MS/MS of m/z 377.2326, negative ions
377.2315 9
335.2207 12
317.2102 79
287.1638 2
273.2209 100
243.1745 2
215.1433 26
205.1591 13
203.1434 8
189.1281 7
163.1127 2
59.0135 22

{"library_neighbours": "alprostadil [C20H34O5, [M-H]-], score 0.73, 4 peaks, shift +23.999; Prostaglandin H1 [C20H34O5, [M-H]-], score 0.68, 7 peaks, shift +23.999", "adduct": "[M-H]-", "formula": "C22H34O5", "fragments": "317.2102 C20H29O3-, 273.2209 C19H29O-, 215.1433 C15H19O-, 205.1591 C14H21O-, 59.0135 C2H3O2-", "diagnostic_ions": "59.0135 = acetate or sugar cross-ring ion", "rdbe": "6", "class": "Prenol lipids / Diterpenoids", "smiles": "C(C)(=O)OC1C(=O)C(C)=C(CCC(C)CC(=O)O)C2(C)CCCC(C)(C)C12", "instrument": "Orbitrap ID-X, MSn scans merged into one pseudo-MS2", "collision_energy": "stepped or merged NCE 20/30/40/60"}
